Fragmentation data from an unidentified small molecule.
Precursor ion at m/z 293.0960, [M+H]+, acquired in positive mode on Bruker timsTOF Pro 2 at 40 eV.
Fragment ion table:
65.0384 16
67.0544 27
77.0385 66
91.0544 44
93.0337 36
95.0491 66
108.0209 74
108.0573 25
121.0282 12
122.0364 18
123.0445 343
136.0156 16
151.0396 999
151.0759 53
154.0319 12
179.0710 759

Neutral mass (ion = [M+H]+): 293.0960 - 1.0073 = 292.0887 Da.
46 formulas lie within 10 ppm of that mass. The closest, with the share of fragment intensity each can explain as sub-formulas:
C14H16N2O3S +1.9 ppm, 100%
C9H11F3N6O2 -2.9 ppm, 100%
C12H21O4PS -3.7 ppm, 100%
C16H17ClO3 +7.2 ppm, 100%
C15H17O4P +7.8 ppm, 100%
C14H16N2O3S and C16H17ClO3 tie on the fragments. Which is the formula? C14H16N2O3S (+1.9 ppm, RDBE 8).
Top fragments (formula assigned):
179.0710 C10H11O3+, loss of C4H6N2S
151.0759 C9H11O2+, loss of C5H6N2OS
151.0396 C8H7O3+, loss of C6H10N2S
123.0445 C7H7O2+, loss of C7H10N2OS
95.0491 C6H7O+, loss of C8H10N2O2S
93.0337 C6H5O+, loss of C8H12N2O2S
91.0544 C7H7+, loss of C7H10N2O3S
77.0385 C6H5+, loss of C8H12N2O3S; phenyl
The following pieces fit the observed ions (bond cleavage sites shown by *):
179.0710 *C(=O)c1ccc(OC)c(OCC)c1
151.0759 *c1ccc(OC)c(OCC)c1
151.0396 *Oc1cc(C(*)=O)ccc1OC
123.0445 *Oc1cc(*)ccc1OC
It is 3-ethoxy-4-methoxy-N-(4-methyl-1,3-thiazol-2-yl)benzamide, C14H16N2O3S; SMILES string CCOc1cc(C(=O)Nc2nc(C)cs2)ccc1OC.
